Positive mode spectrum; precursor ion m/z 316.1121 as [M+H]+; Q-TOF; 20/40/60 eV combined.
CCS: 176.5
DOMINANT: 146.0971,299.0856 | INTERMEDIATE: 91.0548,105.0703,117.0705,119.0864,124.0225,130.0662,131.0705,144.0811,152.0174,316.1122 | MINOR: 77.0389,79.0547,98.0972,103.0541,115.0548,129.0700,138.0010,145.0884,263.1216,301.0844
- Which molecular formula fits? C16H17N3O2S
- Assigned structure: O=C(N)c1ccsc1NC(=O)CN1CCc2ccccc2C1
